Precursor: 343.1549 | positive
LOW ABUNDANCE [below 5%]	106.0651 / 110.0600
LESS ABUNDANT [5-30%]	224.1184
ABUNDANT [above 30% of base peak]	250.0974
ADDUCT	[M+H]+
NEUTRAL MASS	342.1481
FORMULA	C21H18N4O
FRAGMENTS	250.0974 C15H12N3O+; 224.1184 C14H14N3+
GROUPS	urea, benzene ring, pyridine, imidazole
SMILES	Cc1ccn2cc(-c3cccc(NC(=O)Nc4ccccc4)c3)nc2c1
INSTRUMENT	Orbitrap ID-X
COLLISION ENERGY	NCE 60
